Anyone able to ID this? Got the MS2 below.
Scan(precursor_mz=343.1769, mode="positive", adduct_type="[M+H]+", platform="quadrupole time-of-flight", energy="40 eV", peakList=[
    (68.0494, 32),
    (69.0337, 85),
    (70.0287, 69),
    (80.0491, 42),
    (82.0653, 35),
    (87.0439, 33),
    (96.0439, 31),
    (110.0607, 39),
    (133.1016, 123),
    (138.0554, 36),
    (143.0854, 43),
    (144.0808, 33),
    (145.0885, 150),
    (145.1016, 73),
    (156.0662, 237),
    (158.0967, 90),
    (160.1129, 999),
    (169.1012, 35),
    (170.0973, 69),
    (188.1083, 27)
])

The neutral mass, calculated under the [M+H]+ assumption, is 343.1769 - 1.0073 = 342.1696 Da.
With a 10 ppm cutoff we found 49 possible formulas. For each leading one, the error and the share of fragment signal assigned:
C9H24FN8O3P +0.9 ppm, 98%
C18H22N4O3 +1.3 ppm, 100%
C12H23N8O2P +4.3 ppm, 100%
C9H27N8O2PS -5.6 ppm, 98%
C11H19FN10O2 +5.8 ppm, 100%
Equal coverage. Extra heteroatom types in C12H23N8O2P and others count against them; C18H22N4O3 stands (+1.3 ppm, RDBE 10).
Fragment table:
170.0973 C12H12N+, loss of C6H11N3O3
160.1129 C11H14N+, loss of C7H9N3O3
158.0967 C11H12N+, loss of C7H11N3O3
145.1016 C11H13+, loss of C7H10N4O3
145.0885 C10H11N+, loss of C8H12N3O3
143.0854 C11H11+, loss of C7H12N4O3
133.1016 C10H13+, loss of C8H10N4O3
70.0287 C3H4NO+, loss of C15H19N3O2
69.0337 C4H5O+, loss of C14H18N4O2
Answer: C18H22N4O3, Cc1cc(C)c2c(c1)CN(C(=O)c1cn(C3COCC3O)nn1)CC2
Positional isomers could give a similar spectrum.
